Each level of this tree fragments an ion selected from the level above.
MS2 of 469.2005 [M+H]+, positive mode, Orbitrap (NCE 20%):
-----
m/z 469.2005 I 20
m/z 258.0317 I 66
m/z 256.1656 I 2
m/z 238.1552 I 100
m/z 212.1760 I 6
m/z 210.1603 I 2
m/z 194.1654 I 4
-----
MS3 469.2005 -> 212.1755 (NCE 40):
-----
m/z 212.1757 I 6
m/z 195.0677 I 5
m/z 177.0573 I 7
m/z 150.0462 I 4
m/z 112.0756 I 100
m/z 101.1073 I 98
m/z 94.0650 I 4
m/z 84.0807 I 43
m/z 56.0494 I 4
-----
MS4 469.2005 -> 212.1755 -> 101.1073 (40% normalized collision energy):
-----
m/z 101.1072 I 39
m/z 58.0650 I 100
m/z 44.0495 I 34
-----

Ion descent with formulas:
C25H30ClN4O3+ -(C14H8ClNO2)-> C11H22N3O+ -(C6H9NO)-> C5H13N2+
Suggest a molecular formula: C25H29ClN4O3. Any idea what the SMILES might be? c1cc2c(cc(C(=O)N3CCC(C(=O)N4CCN(C)CC4)CC3)n2Cc2ccc(Cl)cc2)o1. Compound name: 1-(1-{4-[(4-CHLOROPHENYL)METHYL]-4H-FURO[3,2-B]PYRROLE-5-CARBONYL}PIPERIDINE-4-CARBONYL)-4-METHYLPIPERAZINE.
